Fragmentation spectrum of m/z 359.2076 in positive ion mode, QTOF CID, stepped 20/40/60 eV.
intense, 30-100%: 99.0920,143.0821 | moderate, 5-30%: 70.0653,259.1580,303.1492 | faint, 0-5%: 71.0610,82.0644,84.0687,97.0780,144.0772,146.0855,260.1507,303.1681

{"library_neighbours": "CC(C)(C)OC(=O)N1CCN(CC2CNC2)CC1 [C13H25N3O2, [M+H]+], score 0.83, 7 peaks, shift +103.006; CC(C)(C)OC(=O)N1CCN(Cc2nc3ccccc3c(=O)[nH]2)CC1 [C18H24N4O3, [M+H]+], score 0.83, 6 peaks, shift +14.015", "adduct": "[M+H]+", "neutral_mass": "358.2005", "formula": "C19H26N4O3", "smiles": "CC(C)(C)OC(=O)N1CCN(Cc2nnc(Cc3ccccc3)o2)CC1"}
